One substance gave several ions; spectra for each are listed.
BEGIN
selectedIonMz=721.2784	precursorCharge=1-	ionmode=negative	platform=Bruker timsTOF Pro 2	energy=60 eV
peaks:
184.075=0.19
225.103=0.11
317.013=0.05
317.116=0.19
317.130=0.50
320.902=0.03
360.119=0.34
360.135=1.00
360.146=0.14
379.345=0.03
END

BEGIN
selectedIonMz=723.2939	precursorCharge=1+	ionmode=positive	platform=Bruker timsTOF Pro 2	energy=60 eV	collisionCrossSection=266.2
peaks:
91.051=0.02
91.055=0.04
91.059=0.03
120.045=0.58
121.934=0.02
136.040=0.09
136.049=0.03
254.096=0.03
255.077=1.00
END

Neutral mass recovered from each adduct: 361.1428 from 721.2784 as [2M-H]-; 361.1433 from 723.2939 as [2M+H]+.
Empirical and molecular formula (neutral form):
C21H19N3O3
Give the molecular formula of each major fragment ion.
from the [2M-H]- precursor, 360.135 C21H18N3O3-, 225.103 C14H13N2O-
Annotation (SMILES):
Cc1cc(=O)[nH]cc1C(=O)Nc1ccc(C(=O)NCc2ccccc2)cc1
